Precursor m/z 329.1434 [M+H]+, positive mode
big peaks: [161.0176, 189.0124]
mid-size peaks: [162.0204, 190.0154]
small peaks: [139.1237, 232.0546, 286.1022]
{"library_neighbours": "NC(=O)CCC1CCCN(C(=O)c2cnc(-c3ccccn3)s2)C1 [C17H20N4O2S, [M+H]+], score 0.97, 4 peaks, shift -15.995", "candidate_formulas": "C11H19F3N4O4 (+0.9 ppm), C17H20N4OS (+1.0 ppm), C13H25FO6S (+1.6 ppm); 48 CHNOPSFCl formulas within 10 ppm", "formula": "C17H20N4OS", "precursor_ion": "C17H21N4OS+", "rdbe": "10", "groups": "amide; tertiary amine; pyridine; piperidine; piperazine; thiazole", "smiles": "O=C(c1cnc(-c2ccccn2)s1)N1CCN2CCCCC2C1", "instrument": "Bruker timsTOF Pro 2", "collision_energy": "40 eV", "ccs": "183.7"}
